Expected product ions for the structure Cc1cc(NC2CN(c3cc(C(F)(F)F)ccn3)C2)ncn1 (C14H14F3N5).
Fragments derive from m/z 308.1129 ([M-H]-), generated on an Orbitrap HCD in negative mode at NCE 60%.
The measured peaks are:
Major:
107.0608; 108.0560; 134.0716; 161.0322; 185.0321
Moderate:
93.0451; 128.0310; 134.0214; 146.0210; 147.0356; 155.0416; 175.0485
